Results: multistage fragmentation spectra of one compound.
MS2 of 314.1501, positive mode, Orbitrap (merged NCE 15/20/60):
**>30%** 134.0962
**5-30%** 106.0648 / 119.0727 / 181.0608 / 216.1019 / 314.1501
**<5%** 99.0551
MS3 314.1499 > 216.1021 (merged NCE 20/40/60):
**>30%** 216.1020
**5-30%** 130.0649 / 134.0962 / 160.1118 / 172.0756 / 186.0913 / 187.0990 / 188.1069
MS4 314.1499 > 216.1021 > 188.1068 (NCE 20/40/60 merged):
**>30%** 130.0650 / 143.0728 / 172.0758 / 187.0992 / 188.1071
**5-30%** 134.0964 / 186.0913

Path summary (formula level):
C17H20N3O3+ -(C4H6N2O)-> C13H14NO2+ -(CO)-> C12H14NO+
Adduct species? [M+H]+
What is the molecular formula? C17H19N3O3
Q: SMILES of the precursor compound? CCc1ccc(N2CC(C(=O)Nc3cc(C)on3)CC2=O)cc1
